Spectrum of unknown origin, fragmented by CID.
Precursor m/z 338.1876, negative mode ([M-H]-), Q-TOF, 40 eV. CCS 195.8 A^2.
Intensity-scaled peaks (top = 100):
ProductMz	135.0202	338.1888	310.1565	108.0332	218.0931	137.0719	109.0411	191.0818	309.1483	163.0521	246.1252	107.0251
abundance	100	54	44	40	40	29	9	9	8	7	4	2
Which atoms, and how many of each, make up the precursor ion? C20H24N3O2-. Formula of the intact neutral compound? C20H25N3O2. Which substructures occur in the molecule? amide; tertiary amine; benzene ring; pyridine; piperidine. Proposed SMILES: CCn1cc(NC(=O)C2CCCN(Cc3ccccc3)C2)ccc1=O. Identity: 1-benzyl-N-(1-ethyl-6-oxo-1,6-dihydropyridin-3-yl)piperidine-3-carboxamide.
